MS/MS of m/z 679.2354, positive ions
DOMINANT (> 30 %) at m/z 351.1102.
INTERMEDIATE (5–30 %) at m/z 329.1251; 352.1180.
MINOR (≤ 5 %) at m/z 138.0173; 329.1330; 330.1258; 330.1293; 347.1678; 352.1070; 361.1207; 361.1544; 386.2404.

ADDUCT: [2M+Na]+
FORMULA: C18H17FN2O3
SMILES: O1CC(C)N(C(=O)c2cc(NC(C)=O)ccc2F)c2ccccc21
INSTRUMENT: Bruker timsTOF Pro 2
COLLISION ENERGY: 20 eV
CCS: 248.2
